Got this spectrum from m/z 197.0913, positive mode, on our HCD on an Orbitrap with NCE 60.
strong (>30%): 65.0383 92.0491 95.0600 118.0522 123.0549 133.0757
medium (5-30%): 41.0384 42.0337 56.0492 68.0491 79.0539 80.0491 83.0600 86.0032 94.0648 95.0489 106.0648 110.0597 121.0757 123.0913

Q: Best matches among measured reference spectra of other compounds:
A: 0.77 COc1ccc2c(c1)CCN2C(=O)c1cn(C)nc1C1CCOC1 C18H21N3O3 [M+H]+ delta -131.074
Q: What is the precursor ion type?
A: [M+H]+
Q: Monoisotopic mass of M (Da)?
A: 196.0848
Q: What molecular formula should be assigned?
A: C9H12N2O3
Q: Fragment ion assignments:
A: 133.0757 C8H9N2+; 123.0913 C7H11N2+; 123.0549 C6H7N2O+; 118.0522 C7H6N2+; 106.0648 C7H8N+; 95.0600 C5H7N2+; 92.0491 C6H6N+; 83.0600 C4H7N2+
Q: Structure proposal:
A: Cn1cc(C(=O)O)c(C2CCOC2)n1
